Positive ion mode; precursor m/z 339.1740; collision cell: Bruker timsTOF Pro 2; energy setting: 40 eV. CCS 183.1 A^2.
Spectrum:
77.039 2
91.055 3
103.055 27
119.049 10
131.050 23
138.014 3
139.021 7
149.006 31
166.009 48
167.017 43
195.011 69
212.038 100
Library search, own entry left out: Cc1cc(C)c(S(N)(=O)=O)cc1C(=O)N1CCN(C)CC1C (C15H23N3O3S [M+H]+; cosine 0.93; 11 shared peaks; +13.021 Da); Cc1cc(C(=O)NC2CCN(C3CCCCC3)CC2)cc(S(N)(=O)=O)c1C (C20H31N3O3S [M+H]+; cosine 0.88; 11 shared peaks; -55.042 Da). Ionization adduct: [M+H]+. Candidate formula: C17H26N2O3S. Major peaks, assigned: 212.038 C9H10NO3S+, 195.011 C9H7O3S+, 167.017 C8H7O2S+, 166.009 C8H6O2S+, 149.006 C8H5OS+, 131.050 C9H7O+, 119.049 C8H7O+, 103.055 C8H7+. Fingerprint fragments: 77.039 = phenyl. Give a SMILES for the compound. C1CC1N(CCC(C)C)C(=O)c1cc(S(N)(=O)=O)c(C)cc1C. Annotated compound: N-cyclopropyl-2,4-dimethyl-N-(3-methylbutyl)-5-sulfamoylbenzamide.
